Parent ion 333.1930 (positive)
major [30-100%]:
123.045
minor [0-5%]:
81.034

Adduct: [M+H]+
Formula: C17H24N4O3
Fragments: 123.045 C7H7O2+, 81.034 C5H5O+
Smiles: Cc1cc(C(=O)N2CCCCC2c2nnc(CN(C)C)o2)c(C)o1
Instrument: Bruker timsTOF Pro 2
Collision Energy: 40 eV
Ccs: 178.1
